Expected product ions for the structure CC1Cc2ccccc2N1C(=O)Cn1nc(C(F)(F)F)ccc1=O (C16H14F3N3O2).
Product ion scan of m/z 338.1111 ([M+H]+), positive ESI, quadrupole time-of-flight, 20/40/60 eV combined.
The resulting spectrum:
strong (>30%): 134.0969 [C9H12N+] 177.0276 [C6H4F3N2O+] 205.0225 [C7H4F3N2O2+]
medium (5-30%): 75.0046 101.0202 106.0656 [C7H8N+] 149.0324 [C5H4F3N2+]
weak (<5%): 157.0214 [C6H3F2N2O+]
